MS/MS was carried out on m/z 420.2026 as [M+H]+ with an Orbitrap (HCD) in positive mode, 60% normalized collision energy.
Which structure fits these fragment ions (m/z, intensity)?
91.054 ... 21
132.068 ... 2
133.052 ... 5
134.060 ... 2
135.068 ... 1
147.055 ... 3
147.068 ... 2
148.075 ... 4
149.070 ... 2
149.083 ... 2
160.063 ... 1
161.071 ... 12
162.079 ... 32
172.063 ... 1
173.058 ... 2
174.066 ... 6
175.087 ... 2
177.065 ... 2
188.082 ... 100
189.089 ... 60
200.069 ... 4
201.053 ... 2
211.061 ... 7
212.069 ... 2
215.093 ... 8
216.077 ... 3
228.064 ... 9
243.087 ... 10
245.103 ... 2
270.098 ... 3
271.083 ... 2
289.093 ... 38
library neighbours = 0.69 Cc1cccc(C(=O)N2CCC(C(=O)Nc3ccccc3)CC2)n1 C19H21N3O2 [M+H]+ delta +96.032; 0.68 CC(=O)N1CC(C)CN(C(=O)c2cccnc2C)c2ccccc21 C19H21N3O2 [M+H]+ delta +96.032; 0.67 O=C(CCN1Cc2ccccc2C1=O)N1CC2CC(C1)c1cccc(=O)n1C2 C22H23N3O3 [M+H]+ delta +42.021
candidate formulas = C15H26F5N5O3 (-0.6 ppm), C23H25N5O3 (-1.0 ppm), C11H28F2N9O4P (-4.0 ppm); 54 CHNOPSFCl formulas within 5 ppm
formula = C23H25N5O3
fragments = 243.087 C12H11N4O2+; 215.093 C11H11N4O+; 211.061 C11H7N4O+; 148.075 C9H10NO+; 91.054 C7H7+
smiles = COc1ccc(N2CCn3c2nnc(C(=O)NC(C)CCc2ccccc2)c3=O)cc1
